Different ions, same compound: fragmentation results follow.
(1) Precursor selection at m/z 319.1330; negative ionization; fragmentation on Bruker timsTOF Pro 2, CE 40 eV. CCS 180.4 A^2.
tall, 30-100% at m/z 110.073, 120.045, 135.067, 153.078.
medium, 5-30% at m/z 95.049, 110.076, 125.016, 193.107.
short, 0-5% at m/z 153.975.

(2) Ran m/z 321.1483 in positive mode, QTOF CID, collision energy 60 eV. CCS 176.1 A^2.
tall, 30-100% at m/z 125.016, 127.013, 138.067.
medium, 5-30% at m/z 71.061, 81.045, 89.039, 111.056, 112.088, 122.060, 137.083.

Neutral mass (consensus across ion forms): 320.1403 from 319.1330 as [M-H]-, 320.1410 from 321.1483 as [M+H]+
- Molecular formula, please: C16H21ClN4O
- What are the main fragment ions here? from the [M+H]+ precursor, 125.016 C7H6Cl+; 112.088 C5H10N3+; 89.039 C7H5+; 81.045 C4H5N2+
- SMILES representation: CCC(Cc1ccc(Cl)cc1)NC(=O)c1c(C)nn(C)c1N
